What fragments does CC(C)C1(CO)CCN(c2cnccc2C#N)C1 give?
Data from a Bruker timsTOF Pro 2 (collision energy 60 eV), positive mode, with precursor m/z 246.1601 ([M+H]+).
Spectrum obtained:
strong (>30%): 78.0347 [C5H4N+] 79.0425 [C5H5N+] 104.0375 [C6H4N2+] 105.0453 [C6H5N2+] 132.0563 [C7H6N3+] 145.0765 [C9H9N2+] 157.0733 173.1077 [C11H13N2+]
medium (5-30%): 80.0502 [C5H6N+] 107.0611 [C6H7N2+] 119.0605 [C7H7N2+] 131.0621 [C8H7N2+] 146.0731 [C8H8N3+] 155.0611 [C10H7N2+] 159.0915 [C10H11N2+] 170.0725 [C10H8N3+] 172.0889 [C10H10N3+] 184.0890 [C11H10N3+]
CCS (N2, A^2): 161.3
